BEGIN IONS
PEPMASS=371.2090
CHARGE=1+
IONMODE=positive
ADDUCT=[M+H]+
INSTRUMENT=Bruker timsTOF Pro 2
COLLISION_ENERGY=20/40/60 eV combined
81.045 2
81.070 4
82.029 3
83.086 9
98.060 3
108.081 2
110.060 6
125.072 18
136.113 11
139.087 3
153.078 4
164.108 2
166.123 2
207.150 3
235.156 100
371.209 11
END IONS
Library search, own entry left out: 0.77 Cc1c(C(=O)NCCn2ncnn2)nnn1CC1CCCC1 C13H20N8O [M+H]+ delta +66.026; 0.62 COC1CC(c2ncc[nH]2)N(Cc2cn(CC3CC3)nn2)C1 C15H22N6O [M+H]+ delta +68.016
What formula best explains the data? C20H26N4O3
Can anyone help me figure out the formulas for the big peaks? 235.156 C12H19N4O+, 136.113 C9H14N+, 83.086 C6H11+
Does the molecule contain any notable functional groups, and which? amide; methoxy; benzene ring
Candidate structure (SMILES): n1nn(CC2CCCC2)c(C)c1C(=O)N1CCOc2cc(OC)ccc2C1
